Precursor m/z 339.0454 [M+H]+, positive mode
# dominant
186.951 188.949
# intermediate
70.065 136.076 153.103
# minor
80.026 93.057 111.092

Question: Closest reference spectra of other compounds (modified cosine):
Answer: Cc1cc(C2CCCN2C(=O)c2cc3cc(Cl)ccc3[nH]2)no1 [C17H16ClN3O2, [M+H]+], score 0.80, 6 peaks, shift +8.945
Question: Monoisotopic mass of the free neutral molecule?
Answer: 338.0378
Question: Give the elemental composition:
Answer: C13H15BrN4O2
Question: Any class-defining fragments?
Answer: 70.065 = pyrrolinium (proline/pyrrolidine immonium)
Question: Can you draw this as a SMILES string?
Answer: Cc1cc(C2CCCN2C(=O)c2[nH]nc(C)c2Br)no1
Question: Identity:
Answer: 3-[1-(4-bromo-3-methyl-1H-pyrazole-5-carbonyl)pyrrolidin-2-yl]-5-methyl-1,2-oxazole
Question: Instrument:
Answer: Bruker timsTOF Pro 2
Question: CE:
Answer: 40 eV
Question: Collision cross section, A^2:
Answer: 164.2
